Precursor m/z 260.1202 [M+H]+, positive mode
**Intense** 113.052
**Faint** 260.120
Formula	C14H14FN3O
Rdbe	9
Smiles	CC(NC(=O)Nc1ccncc1F)c1ccccc1
Instrument	Bruker timsTOF Pro 2
Collision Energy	20 eV
Ccs	160.9
